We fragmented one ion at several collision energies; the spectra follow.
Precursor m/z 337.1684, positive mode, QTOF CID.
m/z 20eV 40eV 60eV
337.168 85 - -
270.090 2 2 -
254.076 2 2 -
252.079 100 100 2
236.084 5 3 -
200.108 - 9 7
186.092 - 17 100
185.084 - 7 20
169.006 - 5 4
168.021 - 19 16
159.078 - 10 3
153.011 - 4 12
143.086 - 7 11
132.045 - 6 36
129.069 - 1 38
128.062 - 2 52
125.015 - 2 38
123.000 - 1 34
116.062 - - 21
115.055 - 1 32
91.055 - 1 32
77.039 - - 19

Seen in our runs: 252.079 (C13H15ClNO2+) tops the low-energy scan, 186.092 (C12H12NO+) tops the high-energy scan.
{"adduct": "[M+H]+", "fragments": "252.079 C13H15ClNO2+; 186.092 C12H12NO+; 185.084 C9H14ClN2+; 168.021 C8H7ClNO+; 153.011 C8H6ClO+; 132.045 C8H6NO+; 125.015 C7H6Cl+; 123.000 C7H4Cl+", "formula": "C18H25ClN2O2", "smiles": "C=C(C)CN(C)C(=O)c1cc(CNC(=O)C(C)(C)C)ccc1Cl", "name": "2-chloro-5-[(2,2-dimethylpropanamido)methyl]-N-methyl-N-(2-methylprop-2-en-1-yl)benzamide"}
